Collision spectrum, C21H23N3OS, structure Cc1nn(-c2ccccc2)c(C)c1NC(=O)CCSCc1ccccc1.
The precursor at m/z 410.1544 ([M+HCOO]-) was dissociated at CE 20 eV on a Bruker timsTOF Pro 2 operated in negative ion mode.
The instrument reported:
30-100%: m/z 240.1148 [C14H14N3O-] / 364.1510 [C21H22N3OS-]
5-30%: m/z 123.0290 [C7H7S-]
